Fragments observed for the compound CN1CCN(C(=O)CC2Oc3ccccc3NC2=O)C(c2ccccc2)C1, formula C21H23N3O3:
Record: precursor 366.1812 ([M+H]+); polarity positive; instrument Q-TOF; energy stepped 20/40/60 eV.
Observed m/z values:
s (over 30%): [120.045, 124.040, 148.040, 177.139, 233.093, 366.182]
m (5 to 30%): [134.097, 144.045, 172.040, 189.067, 190.050, 215.082]
Collision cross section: 189.7
